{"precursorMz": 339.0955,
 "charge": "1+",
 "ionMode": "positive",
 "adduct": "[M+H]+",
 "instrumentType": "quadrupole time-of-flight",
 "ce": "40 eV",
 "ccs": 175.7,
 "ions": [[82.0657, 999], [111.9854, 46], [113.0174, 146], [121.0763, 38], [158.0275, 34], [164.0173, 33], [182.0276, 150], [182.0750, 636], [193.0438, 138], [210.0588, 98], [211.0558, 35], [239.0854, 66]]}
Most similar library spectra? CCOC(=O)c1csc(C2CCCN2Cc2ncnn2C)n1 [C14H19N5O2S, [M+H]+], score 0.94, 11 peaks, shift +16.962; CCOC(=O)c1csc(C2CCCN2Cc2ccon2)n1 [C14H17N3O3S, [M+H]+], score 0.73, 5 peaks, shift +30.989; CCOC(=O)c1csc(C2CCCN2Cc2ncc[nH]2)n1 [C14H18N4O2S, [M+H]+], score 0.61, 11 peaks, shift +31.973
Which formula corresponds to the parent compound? C14H18N4O2S2
Parent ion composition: C14H19N4O2S2+
Major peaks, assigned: 193.0438 C9H9N2OS+, 182.0750 C8H12N3S+, 182.0276 C8H8NO2S+, 113.0174 C4H5N2S+, 82.0657 C5H8N+
Deduced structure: CCOC(=O)c1csc(C2CCCN2Cc2nnc(C)s2)n1
